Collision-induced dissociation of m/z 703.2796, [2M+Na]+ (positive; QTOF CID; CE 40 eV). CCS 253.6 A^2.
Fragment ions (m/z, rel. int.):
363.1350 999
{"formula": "C16H24N2O4S"}
